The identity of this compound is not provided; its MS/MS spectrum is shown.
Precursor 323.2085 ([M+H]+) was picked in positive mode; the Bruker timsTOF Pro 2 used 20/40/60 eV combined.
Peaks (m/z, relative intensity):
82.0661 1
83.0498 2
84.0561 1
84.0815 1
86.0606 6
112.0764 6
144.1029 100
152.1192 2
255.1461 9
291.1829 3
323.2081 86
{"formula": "C16H26N4O3", "smiles": "COC1CC(CO)N(CC(=O)Nc2ccnn2C2CCCC2)C1"}
